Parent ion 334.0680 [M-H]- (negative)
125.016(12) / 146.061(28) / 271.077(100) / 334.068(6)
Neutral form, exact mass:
335.0747
Based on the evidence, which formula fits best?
C17H18ClNO2S
Fragment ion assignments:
271.077 C16H15O2S-; 146.061 C9H8NO-; 125.016 C7H6Cl-
Assigned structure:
Cc1c(CS(C)=O)cccc1NC(=O)Cc1cccc(Cl)c1
Which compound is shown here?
2-(3-chlorophenyl)-N-[3-(methanesulfinylmethyl)-2-methylphenyl]acetamide
Which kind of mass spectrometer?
Bruker timsTOF Pro 2
Which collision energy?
20 eV
CCS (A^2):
183.6
